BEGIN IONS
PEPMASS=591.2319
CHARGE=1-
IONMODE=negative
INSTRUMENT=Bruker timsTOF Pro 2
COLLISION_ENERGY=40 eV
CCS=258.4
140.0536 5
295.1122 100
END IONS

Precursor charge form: [2M-H]-
Monoisotopic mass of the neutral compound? 296.1195
Chemical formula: C14H20N2O3S
What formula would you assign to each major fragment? 295.1122 C14H19N2O3S-, 140.0536 C7H10NS-
Putative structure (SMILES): O=C(O)C1CCN(C(=O)c2cnc(C(C)(C)C)s2)CC1
